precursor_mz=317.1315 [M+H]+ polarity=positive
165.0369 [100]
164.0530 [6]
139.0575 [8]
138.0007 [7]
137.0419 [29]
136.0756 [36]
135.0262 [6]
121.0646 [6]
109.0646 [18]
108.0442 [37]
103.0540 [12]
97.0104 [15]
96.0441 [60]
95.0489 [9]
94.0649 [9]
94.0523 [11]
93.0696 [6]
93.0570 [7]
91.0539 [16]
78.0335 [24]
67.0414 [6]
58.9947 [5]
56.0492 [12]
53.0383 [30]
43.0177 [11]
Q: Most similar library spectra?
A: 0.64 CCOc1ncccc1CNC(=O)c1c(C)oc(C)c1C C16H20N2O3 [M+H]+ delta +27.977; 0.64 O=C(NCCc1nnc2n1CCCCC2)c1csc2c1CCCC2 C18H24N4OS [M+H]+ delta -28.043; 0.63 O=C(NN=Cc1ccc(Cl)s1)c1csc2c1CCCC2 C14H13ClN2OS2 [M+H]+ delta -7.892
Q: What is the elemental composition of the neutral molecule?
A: C17H20N2O2S
Q: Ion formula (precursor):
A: C17H21N2O2S+
Q: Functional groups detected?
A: amide, furan, thiophene
Q: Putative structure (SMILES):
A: CCC(=NNC(=O)c1csc2c1CCCC2)c1ccc(C)o1
Q: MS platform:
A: Orbitrap ID-X
Q: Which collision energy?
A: 60% (normalized)
